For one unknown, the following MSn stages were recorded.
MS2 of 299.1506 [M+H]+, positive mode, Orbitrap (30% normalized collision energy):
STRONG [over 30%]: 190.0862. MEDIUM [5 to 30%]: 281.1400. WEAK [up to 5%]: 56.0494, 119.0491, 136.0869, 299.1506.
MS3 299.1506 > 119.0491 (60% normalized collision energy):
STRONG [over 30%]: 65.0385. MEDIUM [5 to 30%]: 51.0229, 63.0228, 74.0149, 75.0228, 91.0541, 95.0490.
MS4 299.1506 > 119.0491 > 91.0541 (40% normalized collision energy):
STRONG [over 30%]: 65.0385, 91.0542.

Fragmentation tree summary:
C16H19N4O2+ -(C8H12N4O)-> C8H7O+ -(CO)-> C7H7+
{"formula": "C16H18N4O2", "smiles": "Cc1cnc(NCCN2Cc3ccccc3OCC2=O)nc1", "name": "4-{2-[(5-methylpyrimidin-2-yl)amino]ethyl}-2,3,4,5-tetrahydro-1,4-benzoxazepin-3-one"}
